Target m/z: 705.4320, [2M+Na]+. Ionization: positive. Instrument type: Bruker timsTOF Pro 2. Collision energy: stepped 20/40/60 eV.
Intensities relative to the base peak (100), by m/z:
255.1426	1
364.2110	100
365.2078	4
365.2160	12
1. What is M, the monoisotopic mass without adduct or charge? 341.2216
2. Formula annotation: C19H27N5O
3. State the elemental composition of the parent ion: C38H54N10NaO2+
